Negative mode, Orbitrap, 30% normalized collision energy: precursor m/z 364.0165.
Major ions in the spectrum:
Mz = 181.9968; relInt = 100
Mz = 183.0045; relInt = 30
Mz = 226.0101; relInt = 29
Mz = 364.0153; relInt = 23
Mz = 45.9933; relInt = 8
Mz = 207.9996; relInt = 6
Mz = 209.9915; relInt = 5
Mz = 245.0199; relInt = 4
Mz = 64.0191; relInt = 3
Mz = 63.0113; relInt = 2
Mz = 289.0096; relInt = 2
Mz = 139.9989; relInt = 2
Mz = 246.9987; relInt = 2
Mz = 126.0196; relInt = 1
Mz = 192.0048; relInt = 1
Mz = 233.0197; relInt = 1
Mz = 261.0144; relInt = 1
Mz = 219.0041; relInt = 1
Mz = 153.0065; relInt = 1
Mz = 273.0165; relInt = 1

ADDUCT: [M-H]-
FORMULA: C12H7N5O9
CLASS: Nitrophenols
NAME: Nifursol
SMILES: c1cc(C=NNC(=O)c2cc([N+](=O)[O-])cc([N+](=O)[O-])c2O)oc1[N+](=O)[O-]
